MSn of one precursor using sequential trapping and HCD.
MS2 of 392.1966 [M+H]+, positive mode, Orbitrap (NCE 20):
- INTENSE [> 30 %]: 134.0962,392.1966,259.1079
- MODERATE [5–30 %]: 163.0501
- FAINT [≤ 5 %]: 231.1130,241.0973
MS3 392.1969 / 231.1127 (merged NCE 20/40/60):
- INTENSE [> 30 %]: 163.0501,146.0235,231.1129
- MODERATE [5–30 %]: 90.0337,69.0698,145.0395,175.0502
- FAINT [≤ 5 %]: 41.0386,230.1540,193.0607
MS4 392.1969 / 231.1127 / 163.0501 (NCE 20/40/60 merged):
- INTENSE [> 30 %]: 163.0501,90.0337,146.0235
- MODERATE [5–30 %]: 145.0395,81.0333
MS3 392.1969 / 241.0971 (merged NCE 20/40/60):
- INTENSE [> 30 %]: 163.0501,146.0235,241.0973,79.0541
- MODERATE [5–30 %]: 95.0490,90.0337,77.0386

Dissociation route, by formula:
C23H26N3O3+, minus C10H11NO gives C13H15N2O2+, minus C5H8 gives C8H7N2O2+
C23H26N3O3+, minus C9H13NO gives C14H13N2O2+
Formula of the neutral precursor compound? C23H25N3O3. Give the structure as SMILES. c1(=O)c2ccccc2[nH]c(=O)n1CCCCCC(=O)N1CCc2ccccc2C1.
